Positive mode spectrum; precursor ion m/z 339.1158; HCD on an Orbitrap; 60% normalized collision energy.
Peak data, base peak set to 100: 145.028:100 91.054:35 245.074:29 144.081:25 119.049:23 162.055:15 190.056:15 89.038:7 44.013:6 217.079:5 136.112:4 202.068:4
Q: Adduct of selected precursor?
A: [M+H]+
Q: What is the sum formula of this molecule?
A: C19H18N2O2S
Q: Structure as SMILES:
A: CCc1cccc(C)c1NC(=S)NC(=O)c1cc2ccccc2o1
Q: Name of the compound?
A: N-(1-benzofuran-2-ylcarbonyl)-N'-(2-ethyl-6-methylphenyl)thiourea
